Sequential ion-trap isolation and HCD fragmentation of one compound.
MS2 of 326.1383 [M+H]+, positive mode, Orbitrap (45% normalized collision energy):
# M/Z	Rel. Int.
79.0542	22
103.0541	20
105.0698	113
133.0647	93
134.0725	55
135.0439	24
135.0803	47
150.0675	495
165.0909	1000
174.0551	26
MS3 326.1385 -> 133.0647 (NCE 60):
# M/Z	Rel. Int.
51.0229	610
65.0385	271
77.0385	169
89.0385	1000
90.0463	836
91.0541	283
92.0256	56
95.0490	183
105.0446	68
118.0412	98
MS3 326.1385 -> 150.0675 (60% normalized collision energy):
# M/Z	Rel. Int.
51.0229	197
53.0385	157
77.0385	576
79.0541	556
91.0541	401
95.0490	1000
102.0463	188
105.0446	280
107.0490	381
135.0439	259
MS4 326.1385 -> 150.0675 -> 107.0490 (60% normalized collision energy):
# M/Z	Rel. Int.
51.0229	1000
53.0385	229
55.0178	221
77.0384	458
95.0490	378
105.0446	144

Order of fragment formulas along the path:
C19H20NO4+ -(C10H11NO3)-> C9H9O+
C19H20NO4+ -(C10H10NO2)-> C9H10O2+ -(C2H3O)-> C7H7O+
Best-fit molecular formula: C19H19NO4. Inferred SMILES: COc1ccc(CCNc2cc(=O)oc3ccccc23)cc1OC. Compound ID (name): 4-{[2-(3,4-dimethoxyphenyl)ethyl]amino}-2H-chromen-2-one.
